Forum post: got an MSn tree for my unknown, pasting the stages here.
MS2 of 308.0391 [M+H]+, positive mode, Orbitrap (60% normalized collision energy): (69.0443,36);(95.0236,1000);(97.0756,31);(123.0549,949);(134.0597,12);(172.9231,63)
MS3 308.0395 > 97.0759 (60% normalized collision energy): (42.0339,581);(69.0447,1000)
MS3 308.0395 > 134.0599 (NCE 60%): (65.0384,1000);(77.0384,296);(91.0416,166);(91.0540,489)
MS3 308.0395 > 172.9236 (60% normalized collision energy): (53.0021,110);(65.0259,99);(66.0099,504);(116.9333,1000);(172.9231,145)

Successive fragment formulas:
C13H15BrN3O+ -(C8H6BrNO)-> C5H9N2+
C13H15BrN3O+ -(C5H7BrN2)-> C8H8NO+
Top-ranked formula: C13H14BrN3O. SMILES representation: CCn1cc(C(=O)Nc2ccc(Br)c(C)c2)cn1. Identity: N-(4-bromo-3-methylphenyl)-1-ethyl-1H-pyrazole-4-carboxamide.
